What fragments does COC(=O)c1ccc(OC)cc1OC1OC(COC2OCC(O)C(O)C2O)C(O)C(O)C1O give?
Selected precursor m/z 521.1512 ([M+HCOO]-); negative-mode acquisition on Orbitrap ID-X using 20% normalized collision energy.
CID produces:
293.086/100 "C11H17O9-"
89.024/44 "C3H5O3-"
149.045/34 "C5H9O5-"
125.024/21 "C6H5O3-"
131.035/21 "C5H7O4-"
71.013/19 "C3H3O2-"
59.013/14 "C2H3O2-"
191.055/13 "C7H11O6-"
